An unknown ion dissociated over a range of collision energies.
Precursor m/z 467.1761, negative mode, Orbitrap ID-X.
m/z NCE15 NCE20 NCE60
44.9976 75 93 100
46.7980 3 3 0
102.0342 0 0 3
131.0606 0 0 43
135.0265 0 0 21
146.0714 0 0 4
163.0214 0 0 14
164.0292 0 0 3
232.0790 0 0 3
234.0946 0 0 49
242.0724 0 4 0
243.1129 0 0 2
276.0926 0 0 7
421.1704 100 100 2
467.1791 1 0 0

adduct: [M+HCOO]-
fragments: 421.1704 C23H25N4O2S-; 234.0946 C13H16NOS-; 163.0214 C9H7OS-; 135.0265 C8H7S-; 131.0606 C8H7N2-
formula: C23H26N4O2S
smiles: Cn1c(CNC(=O)C2CCc3sc(C(=O)N4CCCC4)cc3C2)nc2ccccc21
